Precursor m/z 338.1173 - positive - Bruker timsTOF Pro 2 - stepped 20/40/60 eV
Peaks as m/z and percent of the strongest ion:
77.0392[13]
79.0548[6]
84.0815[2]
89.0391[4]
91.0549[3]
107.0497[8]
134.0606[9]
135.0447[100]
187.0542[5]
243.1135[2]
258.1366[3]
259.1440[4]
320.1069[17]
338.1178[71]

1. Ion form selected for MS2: [M+H]+
2. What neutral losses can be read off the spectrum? H2O (water) to 320.1069
3. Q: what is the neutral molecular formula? C15H19N3O4S
4. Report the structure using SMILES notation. CC(C)c1nc(S(=O)(=O)NCc2cccc(C(=O)O)c2)cn1C
